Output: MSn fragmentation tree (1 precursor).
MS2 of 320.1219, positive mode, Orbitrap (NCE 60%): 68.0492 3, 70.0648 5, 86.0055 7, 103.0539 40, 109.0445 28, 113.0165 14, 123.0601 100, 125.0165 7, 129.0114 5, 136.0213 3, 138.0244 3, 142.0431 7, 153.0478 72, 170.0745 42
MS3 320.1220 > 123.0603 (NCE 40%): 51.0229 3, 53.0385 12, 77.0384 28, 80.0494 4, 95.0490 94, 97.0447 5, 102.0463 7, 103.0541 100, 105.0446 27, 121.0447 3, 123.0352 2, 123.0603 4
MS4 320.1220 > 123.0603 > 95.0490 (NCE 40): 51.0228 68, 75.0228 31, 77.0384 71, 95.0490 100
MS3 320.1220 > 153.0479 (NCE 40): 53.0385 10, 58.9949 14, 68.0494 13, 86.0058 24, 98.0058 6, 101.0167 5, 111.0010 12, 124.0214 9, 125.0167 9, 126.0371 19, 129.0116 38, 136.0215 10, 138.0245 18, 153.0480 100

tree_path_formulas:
C16H19FN3OS+ -(C8H11N3OS)-> C8H8F+
C16H19FN3OS+ -(C9H10FNO)-> C7H9N2S+
1. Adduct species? [M+H]+
2. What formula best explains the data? C16H18FN3OS
3. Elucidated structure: O=C(CCc1ccccc1F)NC1CCN(c2nccs2)C1
